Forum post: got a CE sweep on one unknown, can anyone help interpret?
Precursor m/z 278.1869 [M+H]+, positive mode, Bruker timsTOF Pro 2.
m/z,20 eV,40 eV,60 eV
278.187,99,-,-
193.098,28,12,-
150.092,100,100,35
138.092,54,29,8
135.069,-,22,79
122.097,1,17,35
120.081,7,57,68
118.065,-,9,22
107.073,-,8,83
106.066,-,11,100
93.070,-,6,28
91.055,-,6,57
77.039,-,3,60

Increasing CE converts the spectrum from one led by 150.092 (C9H12NO+) to one led by 106.066 (C7H8N+).
{"fragments": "193.098 C10H13N2O2+, 150.092 C9H12NO+, 138.092 C8H12NO+, 135.069 C8H9NO+, 122.097 C8H12N+, 120.081 C8H10N+, 118.065 C8H8N+, 107.073 C7H9N+", "formula": "C15H23N3O2", "smiles": "COc1nc(C)cc(C)c1CNC(=O)NC1CCCC1"}
